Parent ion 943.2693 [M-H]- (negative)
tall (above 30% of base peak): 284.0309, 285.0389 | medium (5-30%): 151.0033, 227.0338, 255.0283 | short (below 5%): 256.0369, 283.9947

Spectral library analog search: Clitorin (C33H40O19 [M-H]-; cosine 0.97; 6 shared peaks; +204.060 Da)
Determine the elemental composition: C41H52O25
Identify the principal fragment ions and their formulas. 151.0033 C7H3O4-
Predicted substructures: ester; phenol; alcohol; glycoside; benzene ring
Translate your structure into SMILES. CC(=O)OC1C(C)OC(OC2C(Oc3c(-c4ccc(O)cc4)oc4cc(OC5OC(CO)C(O)C(O)C5O)cc(O)c4c3=O)OC(COC3OC(C)C(O)C(O)C3O)C(O)C2O)C(O)C1O
MS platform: Orbitrap ID-X
Energy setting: 45% (normalized)
